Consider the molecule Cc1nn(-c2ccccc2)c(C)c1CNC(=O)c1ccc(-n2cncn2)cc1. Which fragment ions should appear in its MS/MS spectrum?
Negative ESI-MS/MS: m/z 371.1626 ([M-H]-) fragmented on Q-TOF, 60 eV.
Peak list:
mz: 68.025 68.029 77.040 92.050 95.063 122.072 143.048 144.057 171.091
Rel. Int.: 26 9 2 3 4 4 31 100 4
